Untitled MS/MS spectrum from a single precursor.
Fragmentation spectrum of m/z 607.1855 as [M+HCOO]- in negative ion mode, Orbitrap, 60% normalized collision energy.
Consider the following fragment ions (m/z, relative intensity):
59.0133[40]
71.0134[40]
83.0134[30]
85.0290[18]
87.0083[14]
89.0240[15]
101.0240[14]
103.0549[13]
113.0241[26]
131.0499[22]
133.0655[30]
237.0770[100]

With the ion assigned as [M+HCOO]-, the free molecule has mass 607.1855 - 44.9982 = 562.1873.
There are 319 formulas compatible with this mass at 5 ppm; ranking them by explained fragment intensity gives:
C22H33F3O13 -0.1 ppm, 100%
C28H34O10S +0.1 ppm, 100%
C20H30N6O13 +0.4 ppm, 100%
C24H34O15 -4.4 ppm, 100%
Rather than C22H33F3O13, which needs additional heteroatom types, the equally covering C24H34O15 is selected (-4.4 ppm, RDBE 8).
Main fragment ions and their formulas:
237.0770 C12H13O5-, loss of C13H22O12
133.0655 C9H9O-, loss of C16H26O16
131.0499 C9H7O-, loss of C16H28O16
113.0241 C5H5O3-, loss of C20H30O14; hexuronic-acid or hexose ring fragment
89.0240 C3H5O3-, loss of C22H30O14
85.0290 C4H5O2-, loss of C21H30O15
83.0134 C4H3O2-, loss of C21H32O15
71.0134 C3H3O2-, loss of C22H32O15
59.0133 C2H3O2-, loss of C23H32O15; acetate or sugar cross-ring ion
The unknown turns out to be Glomeratose A; its formula is C24H34O15 and its SMILES is COc1cc(C=CC(=O)OC2C(O)C(CO)OC2(CO)OC2OC(CO)C(O)C(O)C2O)cc(OC)c1OC.
Likely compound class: Phenylpropanoids and polyketides / Cinnamic acids and derivatives
